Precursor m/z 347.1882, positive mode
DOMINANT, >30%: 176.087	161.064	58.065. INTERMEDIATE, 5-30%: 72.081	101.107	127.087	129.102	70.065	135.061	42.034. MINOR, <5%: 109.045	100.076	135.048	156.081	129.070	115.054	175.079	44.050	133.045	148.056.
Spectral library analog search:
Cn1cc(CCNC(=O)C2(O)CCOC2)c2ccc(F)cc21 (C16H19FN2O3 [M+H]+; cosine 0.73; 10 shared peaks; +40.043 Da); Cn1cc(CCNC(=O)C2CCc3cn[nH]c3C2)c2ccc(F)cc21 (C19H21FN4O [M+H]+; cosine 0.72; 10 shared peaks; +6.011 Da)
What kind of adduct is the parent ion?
[M+H]+
Calc. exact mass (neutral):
346.1805
Molecular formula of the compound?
C18H23FN4O2
What's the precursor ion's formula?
C18H24FN4O2+
Annotated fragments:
176.087 C11H11FN+; 161.064 C10H8FN+; 129.102 C6H13N2O+; 127.087 C6H11N2O+; 101.107 C5H13N2+; 72.081 C4H10N+; 70.065 C4H8N+; 58.065 C3H8N+
Which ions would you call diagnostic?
109.045 = fluorobenzyl
Structure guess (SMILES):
CC1CN(C(=O)NCCc2cn(C)c3cc(F)ccc23)CC(=O)N1C
Which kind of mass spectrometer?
Orbitrap ID-X
Which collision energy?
NCE 60%
